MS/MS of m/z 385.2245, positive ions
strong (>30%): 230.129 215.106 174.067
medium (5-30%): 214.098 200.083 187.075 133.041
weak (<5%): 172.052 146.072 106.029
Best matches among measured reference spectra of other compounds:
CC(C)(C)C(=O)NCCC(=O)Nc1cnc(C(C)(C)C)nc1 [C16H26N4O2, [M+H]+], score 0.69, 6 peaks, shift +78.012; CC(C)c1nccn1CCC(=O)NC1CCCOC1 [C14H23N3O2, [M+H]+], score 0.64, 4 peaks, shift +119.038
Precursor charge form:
[M+H]+
What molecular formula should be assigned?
C21H28N4O3
Annotated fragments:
230.129 C13H16N3O+; 214.098 C12H12N3O+; 174.067 C9H8N3O+
Substructure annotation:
amide; benzene ring; morpholine; imidazole
Give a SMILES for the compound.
Cn1c(C(C)(C)C)nc2cc(NC(=O)C(=O)N3CCOC4(CCC4)C3)ccc21
Name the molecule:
N-(2-tert-butyl-1-methyl-1H-1,3-benzodiazol-5-yl)-2-{5-oxa-8-azaspiro[3.5]nonan-8-yl}-2-oxoacetamide
Instrument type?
Bruker timsTOF Pro 2
Which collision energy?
60 eV
Collision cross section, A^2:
204.8
